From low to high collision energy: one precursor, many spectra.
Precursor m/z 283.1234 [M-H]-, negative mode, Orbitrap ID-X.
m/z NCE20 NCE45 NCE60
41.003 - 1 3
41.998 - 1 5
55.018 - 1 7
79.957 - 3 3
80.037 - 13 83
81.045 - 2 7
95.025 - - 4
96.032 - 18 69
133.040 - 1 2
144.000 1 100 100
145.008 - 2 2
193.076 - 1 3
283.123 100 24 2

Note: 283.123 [C12H19N4O2S-] is the top peak at low CE, replaced by 144.000 [C4H4N2O2S-] once the energy is high.
1. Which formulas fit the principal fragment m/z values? 144.000 C4H4N2O2S-, 80.037 C4H4N2-
2. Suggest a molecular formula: C12H20N4O2S
3. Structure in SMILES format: C1CCC(N)C2CN(S(=O)(=O)c3cn[nH]c3C)CC12
